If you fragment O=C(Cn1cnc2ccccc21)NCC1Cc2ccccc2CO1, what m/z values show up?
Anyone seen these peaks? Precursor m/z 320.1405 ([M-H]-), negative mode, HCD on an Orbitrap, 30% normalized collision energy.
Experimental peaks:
strong (>30%): 117.0452 131.0607 198.0663 320.1390
medium (5-30%): 41.9980 174.0664 175.0503 188.0708
weak (<5%): 157.0399 290.1302
